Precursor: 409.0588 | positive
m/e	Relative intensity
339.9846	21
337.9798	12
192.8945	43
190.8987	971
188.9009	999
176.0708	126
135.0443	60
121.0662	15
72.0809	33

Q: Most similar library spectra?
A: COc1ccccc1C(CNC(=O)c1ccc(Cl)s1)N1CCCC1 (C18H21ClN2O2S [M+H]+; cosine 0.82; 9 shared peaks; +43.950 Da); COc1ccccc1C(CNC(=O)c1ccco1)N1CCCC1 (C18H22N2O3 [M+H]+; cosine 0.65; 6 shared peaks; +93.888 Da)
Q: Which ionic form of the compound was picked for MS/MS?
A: [M+H]+
Q: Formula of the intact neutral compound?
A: C18H21BrN2O2S
Q: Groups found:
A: amide, methoxy, tertiary amine, benzene ring, pyrrolidine, thiophene, aryl bromide
Q: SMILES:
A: COc1ccccc1C(CNC(=O)c1ccc(Br)s1)N1CCCC1
Q: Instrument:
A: Bruker timsTOF Pro 2
Q: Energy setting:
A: 40 eV
Q: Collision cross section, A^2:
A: 186.6
